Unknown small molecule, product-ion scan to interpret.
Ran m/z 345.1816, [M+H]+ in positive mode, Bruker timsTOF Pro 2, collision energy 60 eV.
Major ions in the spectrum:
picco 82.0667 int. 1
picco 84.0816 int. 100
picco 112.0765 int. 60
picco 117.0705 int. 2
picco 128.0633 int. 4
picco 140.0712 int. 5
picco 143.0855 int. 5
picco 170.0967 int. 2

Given [M+H]+, one obtains M = 345.1816 - 1.0073 = 344.1743 Da.
Elemental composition C19H24N2O4 (+2.1 ppm, RDBE 9), picked from 53 formulas within 10 ppm.
Annotated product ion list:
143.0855 C11H11+, loss of C8H14N2O4
140.0712 C7H10NO2+, loss of C12H15NO2
128.0633 C10H8+, loss of C9H17N2O4
112.0765 C6H10NO+, loss of C13H15NO3
84.0816 C5H10N+, loss of C14H15NO4; tetrahydropyridinium (piperidine type)
Structural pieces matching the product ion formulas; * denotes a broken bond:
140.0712 *C(=O)CN1CCCCC1=O
112.0765 *CN1CCCCC1=O
84.0816 *C1CCN(*)CC1
Compound: 2-{1-[2-(2-oxopiperidin-1-yl)acetyl]piperidin-4-yl}benzoic acid. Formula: C19H24N2O4. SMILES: O=C(O)c1ccccc1C1CCN(C(=O)CN2CCCCC2=O)CC1.
